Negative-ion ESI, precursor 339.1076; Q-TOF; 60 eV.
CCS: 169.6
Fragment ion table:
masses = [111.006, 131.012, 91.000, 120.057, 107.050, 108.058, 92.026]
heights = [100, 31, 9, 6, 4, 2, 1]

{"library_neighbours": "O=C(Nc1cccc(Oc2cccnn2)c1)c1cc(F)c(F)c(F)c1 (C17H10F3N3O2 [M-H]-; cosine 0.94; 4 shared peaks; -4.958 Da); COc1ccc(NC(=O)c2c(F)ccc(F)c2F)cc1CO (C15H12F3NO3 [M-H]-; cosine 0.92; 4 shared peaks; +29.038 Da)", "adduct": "[M-H]-", "formula": "C15H15F3N4O2", "fragments": "131.012 C6H2F3-; 120.057 C6H6N3-; 111.006 C6HF2-", "groups": "amide; benzene ring; aryl fluoride", "smiles": "CN(CC1OCCC1c1ncn[nH]1)C(=O)c1cc(F)c(F)cc1F", "name": "2,4,5-trifluoro-N-methyl-N-{[(2S,3S)-3-(1H-1,2,4-triazol-5-yl)oxolan-2-yl]methyl}benzamide"}
